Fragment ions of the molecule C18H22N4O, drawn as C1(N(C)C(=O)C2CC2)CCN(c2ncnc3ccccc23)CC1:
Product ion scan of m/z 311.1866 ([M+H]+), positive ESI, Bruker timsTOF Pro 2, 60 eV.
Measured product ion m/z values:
70.066 3
102.035 6
103.042 3
104.050 8
129.046 27
131.061 35
141.046 3
157.064 28
158.072 100
170.073 4
172.088 4
184.088 3
